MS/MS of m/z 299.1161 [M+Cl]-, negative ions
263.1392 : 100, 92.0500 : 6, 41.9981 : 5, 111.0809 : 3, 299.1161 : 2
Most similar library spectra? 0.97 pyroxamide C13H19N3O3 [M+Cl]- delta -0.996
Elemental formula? C14H20N2O3
State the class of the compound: Benzenoids > Benzene and substituted derivatives
What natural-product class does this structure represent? Amino acids and Peptides > Small peptides > Dipeptides
Structure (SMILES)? O=C(CCCCCCC(=O)Nc1ccccc1)NO
What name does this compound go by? Vorinostat
Found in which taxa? Humicola fuscoatra
Instrument: Orbitrap ID-X
Collision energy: stepped or merged NCE 15/20/60
